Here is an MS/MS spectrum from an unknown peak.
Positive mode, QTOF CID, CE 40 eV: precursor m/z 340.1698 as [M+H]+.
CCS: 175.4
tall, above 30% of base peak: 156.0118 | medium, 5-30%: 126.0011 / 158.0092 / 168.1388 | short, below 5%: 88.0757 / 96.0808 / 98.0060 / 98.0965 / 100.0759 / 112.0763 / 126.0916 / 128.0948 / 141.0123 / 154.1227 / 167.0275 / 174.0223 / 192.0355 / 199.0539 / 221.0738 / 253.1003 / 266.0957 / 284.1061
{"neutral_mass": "339.1617", "precursor_ion": "C16H26N3O3S+", "fragments": "284.1061 C12H18N3O3S+; 168.1388 C10H18NO+; 156.0118 C6H6NO2S+; 126.0011 C5H4NOS+; 100.0759 C5H10NO+", "diagnostic_ions": "100.0759 = methylene-morpholinium", "formula": "C16H25N3O3S", "rdbe": "6", "groups": "amide, methoxy, tertiary amine, morpholine, pyrrolidine, thiazole", "smiles": "CCC1CN(C(=O)c2csc(COC)n2)CC1N1CCOCC1"}
